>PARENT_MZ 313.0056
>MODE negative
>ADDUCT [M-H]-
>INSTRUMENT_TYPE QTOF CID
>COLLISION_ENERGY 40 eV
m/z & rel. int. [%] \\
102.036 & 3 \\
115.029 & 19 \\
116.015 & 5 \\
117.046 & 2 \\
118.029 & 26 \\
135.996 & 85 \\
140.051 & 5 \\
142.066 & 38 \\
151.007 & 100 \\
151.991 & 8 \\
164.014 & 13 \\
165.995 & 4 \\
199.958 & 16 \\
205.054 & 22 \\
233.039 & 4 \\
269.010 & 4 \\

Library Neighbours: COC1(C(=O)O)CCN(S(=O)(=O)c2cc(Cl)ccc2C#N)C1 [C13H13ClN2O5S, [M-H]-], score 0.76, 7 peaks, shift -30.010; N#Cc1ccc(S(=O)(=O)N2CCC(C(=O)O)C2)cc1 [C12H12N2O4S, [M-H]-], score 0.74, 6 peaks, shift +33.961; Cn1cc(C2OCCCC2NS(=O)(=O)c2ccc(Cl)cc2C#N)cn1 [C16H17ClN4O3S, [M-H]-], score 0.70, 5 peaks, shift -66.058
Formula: C12H11ClN2O4S
Precursor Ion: C12H10ClN2O4S-
Fragments: 233.039 C11H9N2O2S-; 199.958 C7H3ClNO2S-; 165.995 C7H4NO2S-; 135.996 C7H3ClN-; 102.036 C7H4N-
Groups: carboxylic acid; nitrile; sulfonamide; benzene ring; pyrrolidine; aryl chloride
Smiles: N#Cc1ccc(S(=O)(=O)N2CCC(C(=O)O)C2)c(Cl)c1
Name: 1-(2-chloro-4-cyanobenzenesulfonyl)pyrrolidine-3-carboxylic acid
